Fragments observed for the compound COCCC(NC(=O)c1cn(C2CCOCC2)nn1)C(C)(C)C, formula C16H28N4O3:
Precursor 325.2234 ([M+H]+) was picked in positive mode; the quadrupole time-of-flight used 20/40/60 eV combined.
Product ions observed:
strong (>30%): 293.198 [C15H25N4O2+] 325.224 [C16H29N4O3+]
medium (5-30%): 97.102 [C7H13+] 181.135 197.105 [C8H13N4O2+]
weak (<5%): 85.065 [C5H9O+] 86.097 [C5H12N+] 146.155 [C8H20NO+] 152.072 180.078 [C8H10N3O2+] 265.167 [C13H21N4O2+] 265.192
